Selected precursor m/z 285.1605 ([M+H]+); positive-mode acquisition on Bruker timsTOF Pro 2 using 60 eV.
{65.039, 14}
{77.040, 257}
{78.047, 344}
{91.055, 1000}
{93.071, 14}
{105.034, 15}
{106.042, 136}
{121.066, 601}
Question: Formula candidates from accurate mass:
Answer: C9H22ClFN6O (+1.6 ppm), C17H20N2O2 (+2.6 ppm), C16H25ClO2 (-3.8 ppm), C7H18F2N8O2 (+4.0 ppm), C9H25ClN6S (-6.2 ppm); 22 CHNOPSFCl formulas within 10 ppm
Question: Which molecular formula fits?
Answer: C17H20N2O2
Question: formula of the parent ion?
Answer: C17H21N2O2+
Question: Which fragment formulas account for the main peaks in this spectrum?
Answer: 121.066 C8H9O+, 106.042 C7H6O+, 91.055 C7H7+, 78.047 C6H6+, 77.040 C6H5+
Question: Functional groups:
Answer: methoxy, tertiary amine, benzene ring, pyridine, pyrrolidine
Question: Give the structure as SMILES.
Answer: COc1cccc(CN2CCC(Oc3ccncc3)C2)c1
